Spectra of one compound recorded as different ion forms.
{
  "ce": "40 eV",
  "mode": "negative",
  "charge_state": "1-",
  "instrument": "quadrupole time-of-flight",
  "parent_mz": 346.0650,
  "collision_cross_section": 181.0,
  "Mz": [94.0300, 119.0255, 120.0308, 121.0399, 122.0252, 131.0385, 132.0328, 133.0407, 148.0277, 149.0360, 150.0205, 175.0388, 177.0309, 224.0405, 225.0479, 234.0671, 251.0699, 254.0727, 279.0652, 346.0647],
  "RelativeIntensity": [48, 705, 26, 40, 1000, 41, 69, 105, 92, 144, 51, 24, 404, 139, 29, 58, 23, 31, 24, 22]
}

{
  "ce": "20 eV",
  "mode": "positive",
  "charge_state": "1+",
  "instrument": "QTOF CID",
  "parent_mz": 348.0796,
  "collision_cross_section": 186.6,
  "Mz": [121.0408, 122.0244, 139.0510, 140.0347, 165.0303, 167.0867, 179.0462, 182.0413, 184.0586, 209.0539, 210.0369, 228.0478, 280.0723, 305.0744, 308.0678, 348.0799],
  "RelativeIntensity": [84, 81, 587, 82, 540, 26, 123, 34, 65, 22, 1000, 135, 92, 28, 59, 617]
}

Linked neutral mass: 347.0723 from 346.0650 as [M-H]-; 347.0723 from 348.0796 as [M+H]+
- Best-fit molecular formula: C16H11F2N3O4
- Give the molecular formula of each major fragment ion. from the [M-H]- precursor, 234.0671 C14H8N3O-, 224.0405 C10H6F2N2O2-, 122.0252 C6H4NO2-, 119.0255 C6H3N2O-, 94.0300 C5H4NO-
- Best-matching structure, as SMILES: O=C(Nc1cc(-c2ccc(OC(F)F)cc2)no1)c1cc[nH]c(=O)c1
